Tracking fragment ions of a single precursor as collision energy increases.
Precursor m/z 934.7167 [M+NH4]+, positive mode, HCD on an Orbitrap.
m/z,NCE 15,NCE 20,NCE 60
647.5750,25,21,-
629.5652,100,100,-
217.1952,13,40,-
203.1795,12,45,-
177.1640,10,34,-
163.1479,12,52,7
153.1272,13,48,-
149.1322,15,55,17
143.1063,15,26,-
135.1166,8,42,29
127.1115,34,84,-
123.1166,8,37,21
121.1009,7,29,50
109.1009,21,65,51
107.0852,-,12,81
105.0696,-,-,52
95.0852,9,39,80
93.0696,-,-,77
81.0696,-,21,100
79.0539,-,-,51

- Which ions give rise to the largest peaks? 217.1952 C16H25+, 203.1795 C15H23+, 177.1640 C13H21+, 153.1272 C10H17O+, 149.1322 C11H17+, 135.1166 C10H15+, 127.1115 C8H15O+, 123.1166 C9H15+
- Assigned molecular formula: C51H96O13
- Which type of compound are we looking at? Prenol lipids / Polyterpenoids
- SMILES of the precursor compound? CC(C)=CCCC(C)(O)CCCC(C)(O)CCCC(C)(O)CCCC(C)(O)CCCC(C)(O)CCCC(C)(O)C(O)CCC(C)=CCCC(C)=CCOC1OC(CO)C(O)C(O)C1O
